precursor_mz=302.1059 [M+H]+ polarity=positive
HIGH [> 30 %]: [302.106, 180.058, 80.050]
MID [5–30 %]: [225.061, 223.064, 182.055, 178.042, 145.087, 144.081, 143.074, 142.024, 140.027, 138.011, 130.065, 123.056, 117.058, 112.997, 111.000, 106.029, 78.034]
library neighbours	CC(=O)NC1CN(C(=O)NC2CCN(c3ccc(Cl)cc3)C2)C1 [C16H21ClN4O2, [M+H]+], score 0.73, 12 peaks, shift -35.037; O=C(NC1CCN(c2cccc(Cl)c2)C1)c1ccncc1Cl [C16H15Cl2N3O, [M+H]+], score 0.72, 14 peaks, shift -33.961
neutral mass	301.0982
formula	C16H16ClN3O
precursor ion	C16H17ClN3O+
fragments	223.064 C11H12ClN2O+, 180.058 C10H11ClN+, 178.042 C10H9ClN+, 138.011 C7H5ClN+, 123.056 C6H7N2O+, 111.000 C6H4Cl+, 106.029 C6H4NO+, 80.050 C5H6N+
smiles	c1cnccc1C(=O)NC1CCN(c2ccc(Cl)cc2)C1
instrument	Bruker timsTOF Pro 2
collision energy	stepped 20/40/60 eV
ccs	172.2
